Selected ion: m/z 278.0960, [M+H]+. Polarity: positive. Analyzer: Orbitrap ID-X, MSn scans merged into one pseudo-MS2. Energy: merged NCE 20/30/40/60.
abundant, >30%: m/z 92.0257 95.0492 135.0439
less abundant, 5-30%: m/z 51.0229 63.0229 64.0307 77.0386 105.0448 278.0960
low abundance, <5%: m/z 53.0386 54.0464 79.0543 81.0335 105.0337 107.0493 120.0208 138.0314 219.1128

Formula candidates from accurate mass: C7H14F3N3O5 (+0.6 ppm), C13H15N3O2S (+0.8 ppm), C21H11N (-1.5 ppm), C8H18F3N3S2 (-2.5 ppm); 15 CHNOPSFCl formulas within 5 ppm. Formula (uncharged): C13H15N3O2S. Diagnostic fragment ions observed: 135.0439 = methylenedioxybenzyl or methoxybenzoyl; 105.0337 = benzoyl; 77.0386 = phenyl. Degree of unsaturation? 8. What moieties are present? amide; methoxy; benzene ring. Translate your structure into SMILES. CCCc1nnc(NC(=O)c2ccccc2OC)s1.
